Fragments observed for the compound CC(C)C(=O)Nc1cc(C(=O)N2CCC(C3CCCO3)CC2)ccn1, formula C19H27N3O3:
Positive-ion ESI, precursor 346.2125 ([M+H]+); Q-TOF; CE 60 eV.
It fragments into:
66.034 <0.19> 71.049 <0.10> 78.034 <0.31> 79.055 <0.08> 91.054 <0.08> 93.045 <0.47> 93.070 <0.09> 94.053 <0.30> 95.060 <0.97> 106.029 <0.17> 108.081 <0.06> 121.040 <1.00> 123.055 <0.40> 138.066 <0.09> 138.128 <0.16> 150.066 <0.25> 154.122 <0.16> 191.081 <0.10> 276.171 <0.23>
